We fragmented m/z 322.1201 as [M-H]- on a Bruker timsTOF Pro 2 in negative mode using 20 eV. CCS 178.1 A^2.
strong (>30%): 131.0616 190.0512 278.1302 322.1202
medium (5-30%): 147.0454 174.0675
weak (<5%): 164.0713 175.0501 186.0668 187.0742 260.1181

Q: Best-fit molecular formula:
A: C18H17N3O3
Q: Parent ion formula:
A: C18H16N3O3-
Q: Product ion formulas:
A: 278.1302 C17H16N3O-, 190.0512 C10H8NO3-, 174.0675 C9H8N3O-, 147.0454 C9H7O2-, 131.0616 C8H7N2-
Q: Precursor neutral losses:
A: CO2 (carbon dioxide) to 278.1302
Q: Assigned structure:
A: Cc1ccc2[nH]nc(C(=O)NC(Cc3ccccc3)C(=O)O)c2c1
